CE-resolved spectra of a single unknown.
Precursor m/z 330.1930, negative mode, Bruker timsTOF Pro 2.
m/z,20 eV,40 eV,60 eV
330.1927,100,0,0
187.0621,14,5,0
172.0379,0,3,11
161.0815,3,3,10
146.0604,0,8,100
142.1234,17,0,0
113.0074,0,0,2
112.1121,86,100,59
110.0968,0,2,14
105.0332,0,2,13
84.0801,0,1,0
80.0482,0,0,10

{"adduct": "[M-H]-", "fragments": "187.0621 C9H7N4O-; 161.0815 C8H9N4-; 142.1234 C8H16NO-; 112.1121 C7H14N-; 110.0968 C7H12N-", "formula": "C17H25N5O2", "smiles": "c1nc2c(cc1NC(=O)N1CCCOC(C(C)C)C1)c(C)nn2C"}
